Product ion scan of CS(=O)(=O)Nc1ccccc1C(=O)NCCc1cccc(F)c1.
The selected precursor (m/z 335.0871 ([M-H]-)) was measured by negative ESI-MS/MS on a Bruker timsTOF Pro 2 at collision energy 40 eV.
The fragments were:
dominant (above 30% of base peak) | 117.046 [C7H5N2-] 135.056 [C7H7N2O-]
intermediate (5-30%) | 109.046 [C7H6F-]
minor (below 5%) | 145.041 [C8H5N2O-] 213.034 [C8H9N2O3S-]
CCS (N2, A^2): 176.1
